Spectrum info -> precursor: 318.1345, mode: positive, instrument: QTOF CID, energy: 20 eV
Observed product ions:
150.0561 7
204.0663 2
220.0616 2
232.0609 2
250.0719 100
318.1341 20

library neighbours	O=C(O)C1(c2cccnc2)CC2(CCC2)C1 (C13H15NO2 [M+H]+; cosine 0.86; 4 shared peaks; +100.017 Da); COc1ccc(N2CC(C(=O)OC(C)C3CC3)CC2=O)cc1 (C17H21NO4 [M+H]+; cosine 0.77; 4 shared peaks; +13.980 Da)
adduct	[M+H]+
formula	C17H19NO5
fragments	250.0719 C12H12NO5+, 150.0561 C8H8NO2+
groups	ester, lactam, benzene ring
smiles	C1CCC(OC(=O)C2CC(=O)N(c3ccc4c(c3)OCO4)C2)C1
